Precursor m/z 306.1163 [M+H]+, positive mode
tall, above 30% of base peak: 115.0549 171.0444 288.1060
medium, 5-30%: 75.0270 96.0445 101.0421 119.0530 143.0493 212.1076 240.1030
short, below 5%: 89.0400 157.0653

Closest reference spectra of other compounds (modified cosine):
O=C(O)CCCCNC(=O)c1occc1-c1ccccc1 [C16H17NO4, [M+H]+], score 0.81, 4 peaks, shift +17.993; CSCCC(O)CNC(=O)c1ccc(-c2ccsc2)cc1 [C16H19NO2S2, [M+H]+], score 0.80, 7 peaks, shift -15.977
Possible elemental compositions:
C16H19NO3S (+1.5 ppm), C11H14F3N5O2 (-3.1 ppm), C10H21F2NO5S (-6.0 ppm), C9H19F3N3O3P (-8.5 ppm), C14H18F3NOS (+9.5 ppm); 38 CHNOPSFCl formulas within 10 ppm
Top-ranked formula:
C16H19NO3S
Which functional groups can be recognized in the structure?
amide, alcohol, thioether, benzene ring, furan
Compound:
N-[4-hydroxy-3-(methylsulfanyl)butan-2-yl]-3-phenylfuran-2-carboxamide
What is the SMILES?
CSC(CO)C(C)NC(=O)c1occc1-c1ccccc1
Which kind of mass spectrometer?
Bruker timsTOF Pro 2
Collision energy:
stepped 20/40/60 eV
Collision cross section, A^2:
168.8
